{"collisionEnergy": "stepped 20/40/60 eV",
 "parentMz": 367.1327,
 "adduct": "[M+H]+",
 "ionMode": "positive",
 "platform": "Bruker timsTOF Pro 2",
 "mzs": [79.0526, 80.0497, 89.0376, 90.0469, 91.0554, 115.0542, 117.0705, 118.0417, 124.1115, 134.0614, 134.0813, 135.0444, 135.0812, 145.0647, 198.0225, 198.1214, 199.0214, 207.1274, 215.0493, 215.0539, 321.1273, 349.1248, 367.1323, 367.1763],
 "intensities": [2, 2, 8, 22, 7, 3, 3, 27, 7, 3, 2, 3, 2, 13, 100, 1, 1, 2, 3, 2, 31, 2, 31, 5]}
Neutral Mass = 366.1249
Fragments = 321.1273 C16H21N2O3S+; 198.0225 C8H8NO3S+; 118.0417 C8H6O+; 90.0469 C7H6+; 89.0376 C7H5+
Diagnostic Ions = 91.0554 = benzyl/tropylium
Formula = C17H22N2O5S
Rdbe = 8
Smiles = NS(=O)(=O)Cc1cccc(C(=O)N2C(C(=O)O)CC3CCCCC32)c1
Name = 1-[3-(sulfamoylmethyl)benzoyl]-octahydro-1H-indole-2-carboxylic acid
